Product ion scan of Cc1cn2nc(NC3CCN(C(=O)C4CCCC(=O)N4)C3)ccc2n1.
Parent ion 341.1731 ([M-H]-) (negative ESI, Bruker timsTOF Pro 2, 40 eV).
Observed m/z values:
216.128:116 187.098:38 147.068:999 132.056:44 131.048:250 120.056:30
Collision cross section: 187.5
